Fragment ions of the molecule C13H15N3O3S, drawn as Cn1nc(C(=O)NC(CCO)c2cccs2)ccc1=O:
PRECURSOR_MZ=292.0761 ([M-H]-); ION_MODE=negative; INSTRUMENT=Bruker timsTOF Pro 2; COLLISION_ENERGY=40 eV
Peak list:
247.0441:126 228.0835:122 152.0187:125 152.0157:554 138.0401:98 124.0266:96 118.0276:76 109.0409:999 109.0125:332 109.0095:238 82.9962:249
Collision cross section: 170.0
